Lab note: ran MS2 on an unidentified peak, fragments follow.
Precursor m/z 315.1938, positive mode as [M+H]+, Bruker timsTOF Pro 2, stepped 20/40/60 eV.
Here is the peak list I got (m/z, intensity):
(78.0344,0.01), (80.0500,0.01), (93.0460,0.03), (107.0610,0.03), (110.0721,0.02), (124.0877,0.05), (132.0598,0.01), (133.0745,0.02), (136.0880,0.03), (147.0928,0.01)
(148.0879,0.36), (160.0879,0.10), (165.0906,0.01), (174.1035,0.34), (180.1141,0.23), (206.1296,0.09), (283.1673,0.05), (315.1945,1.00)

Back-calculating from [M+H]+, 315.1938 - 1.0073 yields a neutral mass of 314.1865 Da.
The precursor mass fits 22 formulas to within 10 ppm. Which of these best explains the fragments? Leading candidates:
C13H23FN6O2 -0.4 ppm, 69%
C18H25F3O +2.5 ppm, 91%
C16H22N6O +3.2 ppm, 98%
C20H26O3 -5.3 ppm, 87%
m/z 107.0610 is explained by C16H22N6O as C6H7N2+; no subformula of C18H25F3O matches it.
The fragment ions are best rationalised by C16H22N6O (delta +3.2 ppm, RDBE 9).
What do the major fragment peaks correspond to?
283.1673 C15H19N6+, loss of methanol (CH4O)
206.1296 C11H16N3O+, loss of C5H7N3
180.1141 C9H14N3O+, loss of C7H9N3
174.1035 C10H12N3+, loss of C6H11N3O
160.0879 C9H10N3+, loss of C7H13N3O
148.0879 C8H10N3+, loss of C8H13N3O
124.0877 C6H10N3+, loss of C10H13N3O
107.0610 C6H7N2+, loss of C10H16N4O
Assign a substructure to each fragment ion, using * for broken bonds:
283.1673 *C1CC(c2nc(C3CC3)n[nH]2)N(c2ncc(C)c(C)n2)C1
206.1296 *C1CC(OC)CN1c1ncc(C)c(C)n1
174.1035 *C1CC(*)N(c2ncc(C)c(C)n2)C1
107.0610 *c1ncc(C)c(C)n1
Structure: COC1CC(c2nc(C3CC3)n[nH]2)N(c2ncc(C)c(C)n2)C1 (C16H22N6O).
This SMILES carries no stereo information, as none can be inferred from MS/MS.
